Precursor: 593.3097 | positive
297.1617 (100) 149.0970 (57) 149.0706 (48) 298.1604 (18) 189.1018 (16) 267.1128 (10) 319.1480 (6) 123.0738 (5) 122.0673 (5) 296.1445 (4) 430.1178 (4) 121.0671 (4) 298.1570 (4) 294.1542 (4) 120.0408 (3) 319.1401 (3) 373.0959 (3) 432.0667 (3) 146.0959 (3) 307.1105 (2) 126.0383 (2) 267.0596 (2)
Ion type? [2M+H]+
Determine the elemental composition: C18H20N2O2
What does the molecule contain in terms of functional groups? lactam, methoxy, aniline nitrogen, benzene ring
Structural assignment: c1(NC(CC)c2ccc(OC)cc2)ccc2c(c1)C(=O)NC2
Instrument: Bruker timsTOF Pro 2
Collision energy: 20/40/60 eV combined
Collision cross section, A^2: 238.3
